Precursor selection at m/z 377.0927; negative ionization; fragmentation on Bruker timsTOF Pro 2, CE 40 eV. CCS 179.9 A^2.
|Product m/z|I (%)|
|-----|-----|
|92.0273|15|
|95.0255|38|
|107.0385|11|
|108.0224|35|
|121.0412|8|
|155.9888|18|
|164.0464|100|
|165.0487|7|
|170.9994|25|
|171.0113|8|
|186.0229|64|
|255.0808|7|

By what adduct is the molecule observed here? [M-H]-
Mass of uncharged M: 378.0998
Formula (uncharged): C16H18N4O5S
In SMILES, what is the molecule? COc1ccc(S(=O)(=O)N2CCN(C(=O)c3ccc(=O)[nH]n3)CC2)cc1
